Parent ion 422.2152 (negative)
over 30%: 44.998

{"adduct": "[M+HCOO]-", "formula": "C17H27N7O3", "precursor_ion": "C18H28N7O5-", "smiles": "CN(C)C(=O)NCCN(C)c1ncnc2c1ncn2CC(O)C1CCCO1", "instrument": "Orbitrap ID-X", "collision_energy": "15% (normalized)"}
